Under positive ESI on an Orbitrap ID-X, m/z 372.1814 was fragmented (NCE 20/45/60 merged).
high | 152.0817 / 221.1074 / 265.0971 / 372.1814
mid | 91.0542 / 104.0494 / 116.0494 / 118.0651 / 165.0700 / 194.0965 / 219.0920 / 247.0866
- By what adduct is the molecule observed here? [M+H]+
- What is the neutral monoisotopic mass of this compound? 371.1746
- Elemental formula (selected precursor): C22H22N5O+
- Top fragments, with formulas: 265.0971 C14H11N5O+, 247.0866 C16H11N2O+, 221.1074 C15H13N2+, 219.0920 C15H11N2+, 152.0817 C7H10N3O+
- Give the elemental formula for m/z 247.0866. C16H11N2O+
- Anyone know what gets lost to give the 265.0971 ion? C8H11
- So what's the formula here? C22H21N5O
- How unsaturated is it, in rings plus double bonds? 15
- Notes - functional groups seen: amide; benzene ring; imidazole; pyrazole
- Connectivity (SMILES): CCc1ncn(C)c1NC(=O)c1cc(-c2ccccc2)n(-c2ccccc2)n1
